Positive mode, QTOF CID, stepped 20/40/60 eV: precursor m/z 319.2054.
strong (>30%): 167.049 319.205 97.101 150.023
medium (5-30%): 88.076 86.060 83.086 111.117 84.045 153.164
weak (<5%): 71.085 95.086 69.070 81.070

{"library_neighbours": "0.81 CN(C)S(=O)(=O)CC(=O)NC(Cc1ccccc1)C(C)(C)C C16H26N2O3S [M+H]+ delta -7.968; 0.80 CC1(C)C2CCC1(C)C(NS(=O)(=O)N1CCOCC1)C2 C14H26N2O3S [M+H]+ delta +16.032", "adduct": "[M+H]+", "neutral_mass": "318.1977", "formula": "C15H30N2O3S", "groups": "sulfonamide; morpholine", "smiles": "CCC(C)(C)C1CCC(NS(=O)(=O)N2CCOCC2)CC1"}
